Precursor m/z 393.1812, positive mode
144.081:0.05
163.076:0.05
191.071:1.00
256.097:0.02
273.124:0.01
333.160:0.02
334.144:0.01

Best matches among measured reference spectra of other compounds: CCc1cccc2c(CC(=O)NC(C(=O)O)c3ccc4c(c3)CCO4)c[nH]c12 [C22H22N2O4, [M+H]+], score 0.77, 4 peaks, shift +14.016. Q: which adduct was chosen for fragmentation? [M+H]+. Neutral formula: C23H24N2O4. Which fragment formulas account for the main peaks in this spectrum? 191.071 C11H11O3+; 163.076 C10H11O2+; 144.081 C10H10N+. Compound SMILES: COC(=O)C(NC(=O)CC(C)c1c[nH]c2ccccc12)c1ccc2c(c1)CCO2. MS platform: Bruker timsTOF Pro 2. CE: 20 eV. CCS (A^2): 191.0.
